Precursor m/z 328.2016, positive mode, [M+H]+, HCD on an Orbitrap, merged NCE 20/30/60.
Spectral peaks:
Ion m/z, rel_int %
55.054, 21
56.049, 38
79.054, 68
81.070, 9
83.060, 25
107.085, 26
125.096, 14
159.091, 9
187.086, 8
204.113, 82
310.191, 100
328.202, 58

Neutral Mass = 327.1947
Precursor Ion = C19H26N3O2+
Fragments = 310.191 C19H24N3O+; 204.113 C11H14N3O+; 79.054 C6H7+
Neutral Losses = H2O (water) to 310.191
Formula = C19H25N3O2
Rdbe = 9
Groups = amide, benzene ring, pyrazole
Smiles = Cc1c(NC(=O)CCC2CCCC2)c(=O)n(-c2ccccc2)n1C
